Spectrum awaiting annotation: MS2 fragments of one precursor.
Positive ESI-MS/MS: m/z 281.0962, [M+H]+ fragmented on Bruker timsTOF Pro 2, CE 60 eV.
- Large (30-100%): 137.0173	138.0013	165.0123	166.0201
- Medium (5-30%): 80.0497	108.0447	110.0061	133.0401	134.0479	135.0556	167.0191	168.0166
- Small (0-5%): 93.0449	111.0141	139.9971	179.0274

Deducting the [M+H]+ adduct from the precursor gives 281.0962 - 1.0073 = 280.0889 Da.
Formula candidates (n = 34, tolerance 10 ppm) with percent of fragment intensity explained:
C13H16N2O3S +2.7 ppm, 93%
C12H18ClFO4 +4.1 ppm, 26%
C11H13FN6S -6.1 ppm, 24%
C7H17N6O2PS +6.4 ppm, 79%
Looks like C13H16N2O3S is the answer: fragments fit, +2.7 ppm, RDBE 7.
With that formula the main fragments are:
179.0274 C8H7N2OS+, loss of C5H10O2
166.0201 C7H6N2OS+, loss of C6H11O2
165.0123 C7H5N2OS+, loss of C6H12O2
137.0173 C6H5N2S+, loss of C7H12O3
135.0556 C7H7N2O+, loss of C6H10O2S
134.0479 C7H6N2O+, loss of C6H11O2S
133.0401 C7H5N2O+, loss of C6H12O2S
Cleavage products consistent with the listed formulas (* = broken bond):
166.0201 *Oc1ccc2nc(S*)[nH]c2c1
165.0123 *Oc1ccc2nc(S*)[nH]c2c1
135.0556 *Oc1ccc2nc(*)[nH]c2c1
134.0479 *Oc1ccc2nc(*)[nH]c2c1
With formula C13H16N2O3S, the structure that explains the spectrum is C(C)Oc1ccc2nc(SCC(=O)OCC)[nH]c2c1.
